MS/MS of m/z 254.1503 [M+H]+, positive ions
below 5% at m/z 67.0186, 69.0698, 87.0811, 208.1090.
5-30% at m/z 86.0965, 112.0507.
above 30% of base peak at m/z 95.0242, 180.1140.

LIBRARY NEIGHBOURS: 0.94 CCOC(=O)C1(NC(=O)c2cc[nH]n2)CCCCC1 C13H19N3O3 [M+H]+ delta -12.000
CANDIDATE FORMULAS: C12H19N3O3 (+1.5 ppm), C10H21F2N3S (+2.4 ppm), C9H20FN3O4 (-3.0 ppm), C10H24NO4P (-5.0 ppm), C12H22ClF2N (+8.5 ppm); 9 CHNOPSFCl formulas within 10 ppm
FORMULA: C12H19N3O3
PRECURSOR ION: C12H20N3O3+
SMILES: CCOC(=O)C(C)(NC(=O)c1cc[nH]n1)C(C)C
NAME: ethyl 2,3-dimethyl-2-[(1H-pyrazol-3-yl)formamido]butanoate
INSTRUMENT: Bruker timsTOF Pro 2
COLLISION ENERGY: 20/40/60 eV combined
CCS: 153.6
